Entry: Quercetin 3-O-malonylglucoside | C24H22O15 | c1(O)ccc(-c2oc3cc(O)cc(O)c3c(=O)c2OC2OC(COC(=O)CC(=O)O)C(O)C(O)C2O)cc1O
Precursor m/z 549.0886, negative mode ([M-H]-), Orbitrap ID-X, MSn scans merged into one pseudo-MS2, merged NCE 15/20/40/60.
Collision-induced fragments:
+ 0-5% | 272.031, 254.021, 245.044, 227.034, 226.026, 121.029, 107.014
++ 5-30% | 301.034, 243.029, 178.998, 163.003, 151.003
+++ 30-100% | 505.097, 300.026, 271.023, 255.029
